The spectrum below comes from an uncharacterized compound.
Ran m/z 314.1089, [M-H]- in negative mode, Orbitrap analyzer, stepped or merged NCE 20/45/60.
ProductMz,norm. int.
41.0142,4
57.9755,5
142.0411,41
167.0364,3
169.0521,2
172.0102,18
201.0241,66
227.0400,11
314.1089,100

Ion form [M-H]-; neutral M computed as 314.1089 + 1.0073 = 315.1162.
Exam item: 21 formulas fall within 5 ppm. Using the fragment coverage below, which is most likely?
C10H20F2N3O4P +0.7 ppm, 66%
C9H16F3N5O4 +2.3 ppm, 66%
C15H17N5OS +2.5 ppm, 100%
C13H19FN3O3P +4.3 ppm, 93%
A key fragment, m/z 167.0364, matches C9H3N4- derived from C15H17N5OS and has no counterpart in C13H19FN3O3P.
C15H17N5OS explains the most fragment signal, so it is taken as the formula (+2.5 ppm, 10 rings plus double bonds).
Breaking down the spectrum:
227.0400 C11H7N4S-, loss of morpholine (C4H9NO)
201.0241 C9H5N4S-, loss of C6H11NO
167.0364 C9H3N4-, loss of C6H13NOS
Our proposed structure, c1ccc2c(c1)[nH]c1nc(SCCN3CCOCC3)nnc12, matches the formula C15H17N5OS.
